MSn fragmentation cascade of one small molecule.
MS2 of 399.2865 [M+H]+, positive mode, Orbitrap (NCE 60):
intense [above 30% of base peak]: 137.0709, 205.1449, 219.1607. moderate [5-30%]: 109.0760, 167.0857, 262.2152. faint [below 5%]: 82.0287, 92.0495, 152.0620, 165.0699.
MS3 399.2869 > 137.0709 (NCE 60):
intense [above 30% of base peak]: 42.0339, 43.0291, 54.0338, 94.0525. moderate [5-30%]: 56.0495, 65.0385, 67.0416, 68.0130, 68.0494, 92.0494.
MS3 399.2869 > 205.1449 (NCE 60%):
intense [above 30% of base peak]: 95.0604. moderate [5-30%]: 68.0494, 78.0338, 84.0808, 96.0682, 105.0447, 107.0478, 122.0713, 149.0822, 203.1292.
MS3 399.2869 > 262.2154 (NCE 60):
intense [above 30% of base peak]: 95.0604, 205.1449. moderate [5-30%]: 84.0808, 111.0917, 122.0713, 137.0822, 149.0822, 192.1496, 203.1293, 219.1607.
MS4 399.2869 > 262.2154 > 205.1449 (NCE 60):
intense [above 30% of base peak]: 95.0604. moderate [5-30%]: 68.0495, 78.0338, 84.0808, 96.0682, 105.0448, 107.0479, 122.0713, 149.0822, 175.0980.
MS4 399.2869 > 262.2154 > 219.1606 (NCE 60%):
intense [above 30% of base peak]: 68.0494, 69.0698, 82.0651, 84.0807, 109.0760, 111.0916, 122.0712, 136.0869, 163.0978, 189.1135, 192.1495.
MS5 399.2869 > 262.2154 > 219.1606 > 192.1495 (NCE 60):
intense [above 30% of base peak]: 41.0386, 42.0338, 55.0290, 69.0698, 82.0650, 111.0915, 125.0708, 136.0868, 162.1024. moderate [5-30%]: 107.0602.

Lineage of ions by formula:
C22H35N6O+ -(C15H26N4)-> C7H9N2O+
C22H35N6O+ -(C11H18N2O)-> C11H17N4+
1. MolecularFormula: C22H34N6O
2. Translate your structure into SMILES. CCc1nn(C)cc1C(=O)N(Cc1cc(C)nc(N2CCCCC2)n1)CC(C)C
